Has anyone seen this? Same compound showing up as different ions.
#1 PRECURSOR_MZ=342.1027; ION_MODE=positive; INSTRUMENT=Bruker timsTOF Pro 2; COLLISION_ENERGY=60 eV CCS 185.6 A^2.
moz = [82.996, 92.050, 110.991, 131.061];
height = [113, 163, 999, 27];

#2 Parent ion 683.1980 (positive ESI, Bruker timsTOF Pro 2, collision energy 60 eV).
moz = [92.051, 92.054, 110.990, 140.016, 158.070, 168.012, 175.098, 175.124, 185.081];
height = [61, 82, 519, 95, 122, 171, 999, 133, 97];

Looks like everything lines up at 341.0954 from 342.1027 as [M+H]+, 341.0954 from 683.1980 as [2M+H]+ neutral.
Q: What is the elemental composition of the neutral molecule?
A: C16H15N5O2S
Q: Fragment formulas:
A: from the [M+H]+ precursor, 110.991 C5H3OS+, 92.050 C6H6N+, 82.996 C4H3S+
Q: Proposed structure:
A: c1nn(Cc2ccccn2)cc1NC(=O)CNC(=O)c1ccsc1
